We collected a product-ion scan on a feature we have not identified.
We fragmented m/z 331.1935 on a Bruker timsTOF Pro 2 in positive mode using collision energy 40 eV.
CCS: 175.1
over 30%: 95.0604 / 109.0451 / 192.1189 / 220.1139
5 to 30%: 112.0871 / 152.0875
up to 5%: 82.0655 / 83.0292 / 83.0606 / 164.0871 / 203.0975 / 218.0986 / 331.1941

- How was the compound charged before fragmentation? [M+H]+
- Exact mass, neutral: 330.1856
- Any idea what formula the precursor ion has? C18H24FN4O+
- Peak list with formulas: 192.1189 C12H15FN+; 109.0451 C7H6F+; 95.0604 C5H7N2+
- Going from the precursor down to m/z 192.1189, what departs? C6H9N3O
- What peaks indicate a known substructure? 109.0451 = fluorobenzyl
- Anyone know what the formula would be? C18H23FN4O
- What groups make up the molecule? amide, tertiary amine, benzene ring, piperidine, imidazole, aryl fluoride
- Compound: 1-[(3-fluorophenyl)methyl]-N-[(1-methyl-1H-imidazol-2-yl)methyl]piperidine-3-carboxamide
- SMILES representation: C1CCN(Cc2cccc(F)c2)CC1C(=O)NCc1nccn1C
